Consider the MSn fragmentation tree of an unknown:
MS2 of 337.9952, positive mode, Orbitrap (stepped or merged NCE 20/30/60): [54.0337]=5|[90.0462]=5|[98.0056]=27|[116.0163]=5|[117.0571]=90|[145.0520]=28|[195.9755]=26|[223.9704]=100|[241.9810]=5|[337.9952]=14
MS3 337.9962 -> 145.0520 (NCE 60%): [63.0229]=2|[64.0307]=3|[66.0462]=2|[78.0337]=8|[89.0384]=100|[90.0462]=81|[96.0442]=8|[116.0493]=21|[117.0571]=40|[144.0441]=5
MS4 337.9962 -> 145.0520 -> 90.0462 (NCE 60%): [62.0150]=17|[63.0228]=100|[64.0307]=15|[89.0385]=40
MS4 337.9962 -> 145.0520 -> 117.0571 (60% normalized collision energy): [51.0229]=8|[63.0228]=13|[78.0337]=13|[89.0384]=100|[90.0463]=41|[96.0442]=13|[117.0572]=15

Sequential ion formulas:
C13H13BrN3OS+ -(C4H6BrN2S)-> C9H7NO+ -(C2HNO)-> C7H6+
C13H13BrN3OS+ -(C4H6BrN2S)-> C9H7NO+ -(CO)-> C8H7N+
Which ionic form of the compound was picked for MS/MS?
[M+H]+
Chemical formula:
C13H12BrN3OS
Inferred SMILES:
O=C(NCc1nccs1)c1cc(Br)cnc1C1CC1
